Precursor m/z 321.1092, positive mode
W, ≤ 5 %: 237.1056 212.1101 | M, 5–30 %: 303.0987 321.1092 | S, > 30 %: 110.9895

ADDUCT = [M+H]+
FORMULA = C16H20N2OS2
NEUTRAL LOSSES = H2O (water) to 303.0987
GROUPS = amide; thiophene; thiazole
SMILES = CC(C)(C)C1CCc2nc(NC(=O)c3cccs3)sc2C1
INSTRUMENT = Orbitrap ID-X
COLLISION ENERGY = NCE 45
